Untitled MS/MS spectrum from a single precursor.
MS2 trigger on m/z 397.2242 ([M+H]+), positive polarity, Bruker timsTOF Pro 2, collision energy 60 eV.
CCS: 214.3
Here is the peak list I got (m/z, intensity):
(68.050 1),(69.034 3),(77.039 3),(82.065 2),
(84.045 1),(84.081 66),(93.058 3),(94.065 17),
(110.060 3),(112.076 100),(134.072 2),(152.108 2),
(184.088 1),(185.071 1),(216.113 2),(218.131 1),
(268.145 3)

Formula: C22H28N4O3
Structure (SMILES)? CC(C)(C)c1nc(-c2ccc(NC(=O)C3CCN(C(=O)C4CC4)CC3)cc2)no1
